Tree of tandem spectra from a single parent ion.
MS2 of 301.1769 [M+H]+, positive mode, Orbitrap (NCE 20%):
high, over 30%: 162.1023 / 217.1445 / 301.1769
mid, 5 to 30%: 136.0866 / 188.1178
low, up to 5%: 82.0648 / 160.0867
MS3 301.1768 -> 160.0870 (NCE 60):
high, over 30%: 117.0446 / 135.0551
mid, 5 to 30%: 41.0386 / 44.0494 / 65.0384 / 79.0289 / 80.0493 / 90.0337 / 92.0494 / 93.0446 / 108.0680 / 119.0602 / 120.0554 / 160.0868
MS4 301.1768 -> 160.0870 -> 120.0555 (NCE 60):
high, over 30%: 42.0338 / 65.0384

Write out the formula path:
C15H21N6O+ -(C6H11N3O)-> C9H10N3+ -(C3H4)-> C6H6N3+
formula	C15H20N6O
smiles	Cc1nc(CN2CCN(c3ccc(C4CC4)nn3)CC2)no1
